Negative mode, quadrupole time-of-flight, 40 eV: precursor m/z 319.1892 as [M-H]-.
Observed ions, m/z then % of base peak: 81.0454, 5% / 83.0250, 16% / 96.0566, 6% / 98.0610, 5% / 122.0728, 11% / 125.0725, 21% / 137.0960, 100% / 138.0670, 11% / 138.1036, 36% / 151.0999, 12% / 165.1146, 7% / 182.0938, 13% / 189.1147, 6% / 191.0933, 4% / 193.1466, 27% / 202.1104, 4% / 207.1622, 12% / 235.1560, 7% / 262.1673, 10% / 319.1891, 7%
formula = C15H24N6O2
smiles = Cc1nnc(C2CN(Cc3n[nH]c(C(C)(C)C)n3)CC(C)O2)o1
name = (2R,6R)-4-[(5-tert-butyl-1H-1,2,4-triazol-3-yl)methyl]-2-methyl-6-(5-methyl-1,3,4-oxadiazol-2-yl)morpholine
